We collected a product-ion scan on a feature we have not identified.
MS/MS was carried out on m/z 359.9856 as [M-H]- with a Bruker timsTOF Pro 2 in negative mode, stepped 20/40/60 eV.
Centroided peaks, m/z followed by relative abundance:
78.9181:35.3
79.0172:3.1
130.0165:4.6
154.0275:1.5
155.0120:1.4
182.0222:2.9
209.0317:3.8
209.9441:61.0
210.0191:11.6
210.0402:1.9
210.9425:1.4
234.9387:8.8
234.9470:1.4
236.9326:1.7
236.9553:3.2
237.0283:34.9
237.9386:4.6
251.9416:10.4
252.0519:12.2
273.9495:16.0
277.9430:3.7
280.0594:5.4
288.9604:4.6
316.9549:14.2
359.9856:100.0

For [M-H]- the neutral molecule weighs 359.9856 + 1.0073 = 360.9929.
Allowing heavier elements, C12H8BrN7O2 fits at +1.6 ppm (RDBE 12).
Peak-by-peak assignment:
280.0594 C12H6N7O2-, loss of hydrogen bromide (BrH)
130.0165 C5N5-, loss of C7H7BrN2O2
78.9181 Br-, loss of C12H7N7O2; bromide
These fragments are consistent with 6-bromo-4-[3-(1-methyl-1H-1,2,3-triazol-4-yl)-1,2,4-oxadiazol-5-yl]-2,3-dihydro-1H-1,3-benzodiazol-2-one, C12H8BrN7O2 (Cn1cc(-c2noc(-c3cc(Br)cc4[nH]c(=O)[nH]c34)n2)nn1).
Isomers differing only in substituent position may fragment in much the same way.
